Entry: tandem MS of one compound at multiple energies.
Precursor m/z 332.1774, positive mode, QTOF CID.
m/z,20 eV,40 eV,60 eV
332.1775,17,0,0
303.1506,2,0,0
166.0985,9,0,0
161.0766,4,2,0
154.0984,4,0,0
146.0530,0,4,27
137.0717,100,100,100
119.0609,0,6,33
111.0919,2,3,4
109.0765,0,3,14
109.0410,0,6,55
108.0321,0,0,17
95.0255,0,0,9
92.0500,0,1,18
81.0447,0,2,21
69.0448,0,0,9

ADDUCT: [M+H]+
FORMULA: C18H22FN3O2
SMILES: c1cc(C2OCCC2CNC(=O)c2cn[nH]c2CCC)ccc1F
